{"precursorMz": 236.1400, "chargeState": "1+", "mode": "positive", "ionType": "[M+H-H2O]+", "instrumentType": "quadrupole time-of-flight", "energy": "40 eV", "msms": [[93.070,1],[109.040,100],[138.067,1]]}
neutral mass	253.1426
formula	C12H19N3O3
smiles	OC(=O)C(CC)(CC)CNC(=O)c1cc(C)[nH]n1
